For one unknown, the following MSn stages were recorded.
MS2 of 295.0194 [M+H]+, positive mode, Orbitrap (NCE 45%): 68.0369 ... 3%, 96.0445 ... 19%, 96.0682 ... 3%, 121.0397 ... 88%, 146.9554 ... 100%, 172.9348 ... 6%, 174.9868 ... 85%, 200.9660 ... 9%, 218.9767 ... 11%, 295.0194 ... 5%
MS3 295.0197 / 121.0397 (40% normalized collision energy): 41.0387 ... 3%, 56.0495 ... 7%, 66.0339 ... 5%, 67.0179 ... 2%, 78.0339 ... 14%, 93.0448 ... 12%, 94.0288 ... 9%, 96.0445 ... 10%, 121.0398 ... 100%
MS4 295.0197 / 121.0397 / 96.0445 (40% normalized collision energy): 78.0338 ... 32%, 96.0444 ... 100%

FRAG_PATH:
C11H12BrN4O+, minus C5H7BrN2 gives C6H5N2O+
State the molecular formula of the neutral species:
C11H11BrN4O
Tentative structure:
CCn1cc(Br)c(C(=O)Nc2cccnc2)n1
